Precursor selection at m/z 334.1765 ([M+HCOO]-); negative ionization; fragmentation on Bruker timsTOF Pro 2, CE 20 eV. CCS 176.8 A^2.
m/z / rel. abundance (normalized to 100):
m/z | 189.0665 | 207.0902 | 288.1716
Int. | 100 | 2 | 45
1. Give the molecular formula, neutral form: C16H23N3O2
2. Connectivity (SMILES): CC1CCN(C(=O)NCCc2cccc(C(N)=O)c2)CC1
3. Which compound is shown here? N-[2-(3-carbamoylphenyl)ethyl]-4-methylpiperidine-1-carboxamide
